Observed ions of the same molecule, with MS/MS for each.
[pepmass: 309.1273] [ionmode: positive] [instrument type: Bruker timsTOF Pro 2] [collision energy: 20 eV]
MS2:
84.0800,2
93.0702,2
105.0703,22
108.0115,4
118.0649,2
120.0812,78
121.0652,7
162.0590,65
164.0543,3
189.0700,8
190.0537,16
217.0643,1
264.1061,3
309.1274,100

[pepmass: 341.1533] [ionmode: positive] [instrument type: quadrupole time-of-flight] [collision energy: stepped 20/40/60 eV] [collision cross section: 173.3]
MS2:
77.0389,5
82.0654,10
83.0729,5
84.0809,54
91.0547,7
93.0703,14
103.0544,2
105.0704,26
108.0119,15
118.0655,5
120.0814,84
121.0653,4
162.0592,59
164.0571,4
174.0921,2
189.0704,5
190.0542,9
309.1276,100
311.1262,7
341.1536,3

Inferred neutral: 340.1462 from 309.1273 as [M+H-CH3OH]+, 340.1460 from 341.1533 as [M+H]+
FORMULA: C16H24N2O4S
FRAGMENTS: from the [M+H-CH3OH]+ precursor, 190.0537 C7H12NO3S+; 162.0590 C6H12NO2S+; 121.0652 C8H9O+; 120.0812 C8H10N+; 105.0703 C8H9+
SMILES: COCc1ccccc1CNC(=O)C1CCN(S(C)(=O)=O)CC1
NAME: 1-methanesulfonyl-N-{[2-(methoxymethyl)phenyl]methyl}piperidine-4-carboxamide
